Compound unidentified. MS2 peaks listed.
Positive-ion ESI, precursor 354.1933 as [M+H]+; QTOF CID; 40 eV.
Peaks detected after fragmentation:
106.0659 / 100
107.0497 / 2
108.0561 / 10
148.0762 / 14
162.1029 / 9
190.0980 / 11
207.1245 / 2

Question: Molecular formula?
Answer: C19H23N5O2
Question: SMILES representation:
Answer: N1(c2cnccn2)CCC(C(=O)NCc2ccc(NC(C)=O)cc2)CC1
